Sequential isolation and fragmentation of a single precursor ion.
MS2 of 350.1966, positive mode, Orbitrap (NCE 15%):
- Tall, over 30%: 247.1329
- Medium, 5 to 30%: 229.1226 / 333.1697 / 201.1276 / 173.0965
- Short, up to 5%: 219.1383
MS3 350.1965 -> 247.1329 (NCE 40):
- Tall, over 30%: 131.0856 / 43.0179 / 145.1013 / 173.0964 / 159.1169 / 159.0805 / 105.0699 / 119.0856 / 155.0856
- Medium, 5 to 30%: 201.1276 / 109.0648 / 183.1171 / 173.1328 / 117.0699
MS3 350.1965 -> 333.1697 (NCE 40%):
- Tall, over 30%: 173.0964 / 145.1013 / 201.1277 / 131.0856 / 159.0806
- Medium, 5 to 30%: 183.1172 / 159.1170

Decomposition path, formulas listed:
C19H28NO5+ -(C4H9NO2)-> C15H19O3+
C19H28NO5+ -(H3N)-> C19H25O5+
1. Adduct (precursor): [M+NH4]+
2. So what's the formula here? C19H24O5
3. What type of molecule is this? Lipids and lipid-like molecules > Prenol lipids > Terpene lactones
4. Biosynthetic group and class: Terpenoids; Sesquiterpenoids; Pseudoguaiane sesquiterpenoids
5. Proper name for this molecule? Arnicolide D
6. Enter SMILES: O1C(=O)C(C)C2C1CC(C)C1C=CC(=O)C1(C)C2OC(=O)C(=C)C
7. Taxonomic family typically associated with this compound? Asteraceae
